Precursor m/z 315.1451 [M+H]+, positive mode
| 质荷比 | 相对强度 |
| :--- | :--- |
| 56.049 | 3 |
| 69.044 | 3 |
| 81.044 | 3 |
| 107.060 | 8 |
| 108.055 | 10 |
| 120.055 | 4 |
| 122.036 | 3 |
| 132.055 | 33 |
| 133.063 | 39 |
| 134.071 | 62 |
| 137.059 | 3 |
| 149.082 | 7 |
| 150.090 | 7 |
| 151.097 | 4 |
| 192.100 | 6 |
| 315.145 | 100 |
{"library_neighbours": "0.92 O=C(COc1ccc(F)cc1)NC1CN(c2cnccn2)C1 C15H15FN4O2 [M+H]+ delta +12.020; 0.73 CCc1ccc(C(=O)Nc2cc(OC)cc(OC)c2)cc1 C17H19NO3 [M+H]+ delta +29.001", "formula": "C16H18N4O3", "groups": "amide; methoxy; benzene ring", "smiles": "COc1ccccc1OCC(=O)NC1CN(c2cnccn2)C1", "instrument": "Orbitrap ID-X", "collision_energy": "merged NCE 20/30/60"}
